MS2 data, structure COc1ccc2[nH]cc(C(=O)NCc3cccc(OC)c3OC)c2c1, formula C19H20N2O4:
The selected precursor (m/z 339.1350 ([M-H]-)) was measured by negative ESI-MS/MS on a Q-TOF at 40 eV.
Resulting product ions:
mz,intensity,formula
131.038,92,C8H5NO-
135.032,35,
136.041,42,
150.056,100,C8H8NO2-
158.024,32,C9H4NO2-
251.059,27,
266.082,17,
324.113,64,C18H16N2O4-
Ion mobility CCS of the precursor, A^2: 188.7
